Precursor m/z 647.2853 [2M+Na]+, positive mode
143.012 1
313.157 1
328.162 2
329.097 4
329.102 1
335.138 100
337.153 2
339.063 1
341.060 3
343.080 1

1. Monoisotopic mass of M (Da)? 312.1474
2. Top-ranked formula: C18H20N2O3
3. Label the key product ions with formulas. 335.138 C18H20N2NaO3+
4. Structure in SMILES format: O=C(Nc1ccc(NC2CCOCC2)cc1)c1ccccc1O
5. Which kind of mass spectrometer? Bruker timsTOF Pro 2
6. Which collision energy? 40 eV
7. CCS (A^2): 253.3
